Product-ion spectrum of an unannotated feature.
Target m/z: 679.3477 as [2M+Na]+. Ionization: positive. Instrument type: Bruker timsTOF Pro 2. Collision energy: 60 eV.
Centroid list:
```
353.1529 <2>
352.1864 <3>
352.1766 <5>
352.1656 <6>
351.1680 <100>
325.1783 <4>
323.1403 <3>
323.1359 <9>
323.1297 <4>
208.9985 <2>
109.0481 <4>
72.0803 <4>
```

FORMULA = C19H24N2O3
SMILES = C1(O)CC(C(=O)N2Cc3ccccc3C3(CCC3)C2)N(C(C)=O)C1
